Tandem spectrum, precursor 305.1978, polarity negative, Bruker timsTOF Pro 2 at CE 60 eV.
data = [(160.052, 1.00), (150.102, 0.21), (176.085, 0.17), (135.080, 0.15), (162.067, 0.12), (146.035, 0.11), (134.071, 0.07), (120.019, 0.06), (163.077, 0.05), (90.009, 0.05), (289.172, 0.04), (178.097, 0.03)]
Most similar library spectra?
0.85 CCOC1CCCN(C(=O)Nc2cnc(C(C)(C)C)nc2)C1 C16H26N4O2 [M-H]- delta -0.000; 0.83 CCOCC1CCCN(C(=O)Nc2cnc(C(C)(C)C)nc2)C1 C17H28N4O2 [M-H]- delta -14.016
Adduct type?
[M-H]-
Neutral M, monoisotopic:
306.2056
Candidate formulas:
C16H34OS2 (-0.1 ppm), C16H26N4O2 (-1.6 ppm), C13H27FN4O3 (-5.4 ppm); 12 CHNOPSFCl formulas within 10 ppm
Which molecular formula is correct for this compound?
C16H26N4O2
Product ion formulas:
162.067 C8H8N3O-, 150.102 C8H12N3-, 146.035 C7H4N3O-, 134.071 C7H8N3-, 120.019 C5H2N3O-
Single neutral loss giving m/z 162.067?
C8H17NO
Compute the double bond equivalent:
6
List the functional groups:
urea; piperidine; pyrimidine
Structure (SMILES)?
CCOC1CCN(C(=O)Nc2cnc(C(C)(C)C)nc2)CC1
